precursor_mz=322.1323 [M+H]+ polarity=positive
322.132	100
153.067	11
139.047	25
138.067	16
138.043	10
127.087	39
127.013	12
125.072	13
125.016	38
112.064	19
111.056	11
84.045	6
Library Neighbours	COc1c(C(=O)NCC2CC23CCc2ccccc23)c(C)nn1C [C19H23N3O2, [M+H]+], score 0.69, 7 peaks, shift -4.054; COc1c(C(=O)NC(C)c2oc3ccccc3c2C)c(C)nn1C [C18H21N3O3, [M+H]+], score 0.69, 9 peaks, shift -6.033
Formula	C16H20ClN3O2
Smiles	COc1c(C(=O)NC(C)Cc2ccccc2Cl)c(C)nn1C
Instrument	Bruker timsTOF Pro 2
Collision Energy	20/40/60 eV combined
Ccs	172.5
